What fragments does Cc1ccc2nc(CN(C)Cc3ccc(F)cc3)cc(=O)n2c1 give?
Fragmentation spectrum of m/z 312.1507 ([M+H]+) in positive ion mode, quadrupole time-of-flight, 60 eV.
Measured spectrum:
{mass=83.0298, height=23; mass=92.0500, height=3; mass=109.0452, height=100 (C7H6F+); mass=133.0765, height=5 (C8H9N2+); mass=145.0768, height=3; mass=146.0842, height=3 (C9H10N2+); mass=160.0880, height=7; mass=174.1031, height=2 (C10H12N3+)}
